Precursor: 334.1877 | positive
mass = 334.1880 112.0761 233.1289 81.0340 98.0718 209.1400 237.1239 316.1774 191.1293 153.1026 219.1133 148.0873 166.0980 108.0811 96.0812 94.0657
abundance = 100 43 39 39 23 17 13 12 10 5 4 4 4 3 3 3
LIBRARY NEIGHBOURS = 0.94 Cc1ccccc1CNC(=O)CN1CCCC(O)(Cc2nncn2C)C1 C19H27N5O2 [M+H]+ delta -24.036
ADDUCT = [M+H]+
FORMULA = C16H23N5O3
FRAGMENTS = 233.1289 C13H17N2O2+; 209.1400 C10H17N4O+; 112.0761 C6H10NO+; 98.0718 C4H8N3+; 81.0340 C5H5O+
SMILES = C1(O)(Cc2nncn2C)CCCN(CC(=O)NCc2ccco2)C1
INSTRUMENT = Bruker timsTOF Pro 2
COLLISION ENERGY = stepped 20/40/60 eV
CCS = 178.7
